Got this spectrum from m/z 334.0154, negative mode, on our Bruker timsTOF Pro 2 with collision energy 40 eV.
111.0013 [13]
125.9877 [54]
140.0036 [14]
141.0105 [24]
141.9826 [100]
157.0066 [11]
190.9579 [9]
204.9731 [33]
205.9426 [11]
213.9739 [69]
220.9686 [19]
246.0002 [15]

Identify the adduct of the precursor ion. [M-H]-
What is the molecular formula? C12H14ClNO6S
Substructures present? carboxylic acid; methoxy; sulfonamide; benzene ring; morpholine; aryl chloride
Give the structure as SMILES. COc1cc(Cl)ccc1S(=O)(=O)N1CCOCC1C(=O)O
Structure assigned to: 4-(4-chloro-2-methoxybenzenesulfonyl)morpholine-3-carboxylic acid
